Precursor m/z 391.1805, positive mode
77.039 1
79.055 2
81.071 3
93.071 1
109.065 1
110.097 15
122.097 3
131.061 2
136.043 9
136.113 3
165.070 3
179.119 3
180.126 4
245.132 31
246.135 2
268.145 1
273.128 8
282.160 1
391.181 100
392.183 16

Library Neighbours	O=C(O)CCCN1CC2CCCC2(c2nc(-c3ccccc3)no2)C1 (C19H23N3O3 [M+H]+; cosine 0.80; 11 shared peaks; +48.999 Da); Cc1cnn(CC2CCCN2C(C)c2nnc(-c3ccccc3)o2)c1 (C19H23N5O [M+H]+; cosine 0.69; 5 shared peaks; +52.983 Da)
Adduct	[M+H]+
Formula	C19H26N4O3S
Fragments	136.043 C4H10NO2S+; 110.097 C7H12N+; 81.071 C6H9+
Smiles	CCS(=O)(=O)NCCN1CC2CCCC2(c2nc(-c3ccccc3)no2)C1
Instrument	Bruker timsTOF Pro 2
Collision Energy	stepped 20/40/60 eV
Ccs	189.1
